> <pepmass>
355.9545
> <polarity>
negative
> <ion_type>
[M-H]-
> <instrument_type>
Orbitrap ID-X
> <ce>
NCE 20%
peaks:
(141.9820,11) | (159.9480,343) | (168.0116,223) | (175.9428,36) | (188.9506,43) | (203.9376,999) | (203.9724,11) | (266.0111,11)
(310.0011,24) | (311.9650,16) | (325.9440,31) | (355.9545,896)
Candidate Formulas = C8H10Cl2N5O3PS (-0.4 ppm), C14H9Cl2NO4S (-3.2 ppm), C11H2F3N5O2S2 (+4.4 ppm); 47 CHNOPSFCl formulas within 5 ppm
Formula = C14H9Cl2NO4S
Fragments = 325.9440 C13H6Cl2NO3S-; 188.9506 C7H3Cl2O2-; 168.0116 C7H6NO2S-
Name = Dotinurad
Smiles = O=C(c1cc(Cl)c(O)c(Cl)c1)N1CS(=O)(=O)c2ccccc21
